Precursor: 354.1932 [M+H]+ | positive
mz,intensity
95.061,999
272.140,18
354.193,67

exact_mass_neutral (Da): 353.1852. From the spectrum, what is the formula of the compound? C19H23N5O2. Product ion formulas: 95.061 C5H7N2+. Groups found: alcohol; tertiary amine; benzene ring; pyrrolidine; pyrazole. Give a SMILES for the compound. O(c1cnn(Cc2ccccc2)c1)C1CN(Cc2cnn(C)c2)CC1O. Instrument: Bruker timsTOF Pro 2. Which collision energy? 20/40/60 eV combined. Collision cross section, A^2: 191.5.
